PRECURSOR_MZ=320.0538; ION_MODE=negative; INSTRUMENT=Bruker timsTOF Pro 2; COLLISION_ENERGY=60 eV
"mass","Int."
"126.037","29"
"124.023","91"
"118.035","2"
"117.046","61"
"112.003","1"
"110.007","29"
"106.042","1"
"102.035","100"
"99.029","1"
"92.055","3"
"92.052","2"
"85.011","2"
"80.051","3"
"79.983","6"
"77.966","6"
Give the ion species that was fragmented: [M-H]-. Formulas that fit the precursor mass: C8H14F3N3O5S (+1.4 ppm), C14H15N3O2S2 (+1.6 ppm), C11H13F6NOS (-3.5 ppm), C13H12ClN5O3 (-5.6 ppm); 74 CHNOPSFCl formulas within 10 ppm. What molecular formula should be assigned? C14H15N3O2S2. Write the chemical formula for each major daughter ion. 126.037 C6H8NS-; 124.023 C6H6NS-; 102.035 C7H4N-. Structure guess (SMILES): C(Cc1ncc(CC)s1)NS(=O)(=O)c1cccc(C#N)c1.
